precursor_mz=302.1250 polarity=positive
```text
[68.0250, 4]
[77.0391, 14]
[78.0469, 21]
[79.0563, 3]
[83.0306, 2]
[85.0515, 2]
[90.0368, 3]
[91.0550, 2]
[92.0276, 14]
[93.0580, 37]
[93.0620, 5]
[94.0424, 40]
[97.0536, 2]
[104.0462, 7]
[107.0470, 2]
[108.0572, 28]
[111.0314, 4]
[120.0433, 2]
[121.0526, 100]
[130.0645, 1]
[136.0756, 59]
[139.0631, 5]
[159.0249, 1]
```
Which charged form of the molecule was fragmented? [M+H]+. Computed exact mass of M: 301.1175. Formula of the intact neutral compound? C14H15N5O3. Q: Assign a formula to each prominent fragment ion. 136.0756 C8H10NO+; 121.0526 C5H5N4+; 93.0580 C6H7N+; 78.0469 C6H6+; 77.0391 C6H5+. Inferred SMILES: COc1ccc(N2CC(C(=O)Nc3nnc[nH]3)CC2=O)cc1. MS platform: Bruker timsTOF Pro 2. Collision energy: 60 eV. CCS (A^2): 243.0.
